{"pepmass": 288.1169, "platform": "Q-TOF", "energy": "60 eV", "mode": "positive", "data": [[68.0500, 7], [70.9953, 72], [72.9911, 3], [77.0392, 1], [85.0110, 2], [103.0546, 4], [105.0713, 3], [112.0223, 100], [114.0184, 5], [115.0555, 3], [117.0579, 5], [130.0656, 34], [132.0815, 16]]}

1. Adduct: [M+H]+
2. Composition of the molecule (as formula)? C15H17N3OS
3. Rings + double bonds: 9
4. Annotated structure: Cc1ncc(CN2Cc3ccccc3CC2C(N)=O)s1
5. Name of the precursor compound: (3S)-2-[(2-methyl-1,3-thiazol-5-yl)methyl]-1,2,3,4-tetrahydroisoquinoline-3-carboxamide
